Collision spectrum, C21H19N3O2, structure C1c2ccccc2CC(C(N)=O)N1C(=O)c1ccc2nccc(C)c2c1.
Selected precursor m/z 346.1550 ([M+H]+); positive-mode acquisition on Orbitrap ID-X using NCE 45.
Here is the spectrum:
130.065:0.03 C9H8N+,
132.080:0.02 C9H10N+,
142.065:0.31 C10H8N+,
143.073:0.18 C10H9N+,
144.081:0.27 C10H10N+,
146.060:0.03 C9H8NO+,
170.060:1.00 C11H8NO+,
172.076:0.41 C11H10NO+,
175.063:0.04 C10H9NO2+,
187.087:0.05 C11H11N2O+,
188.071:0.02 C11H10NO2+,
232.064:0.05 C15H8N2O+,
242.093:0.06 C13H12N3O2+,
301.134:0.05 C20H17N2O+,
346.156:0.03 C21H20N3O2+
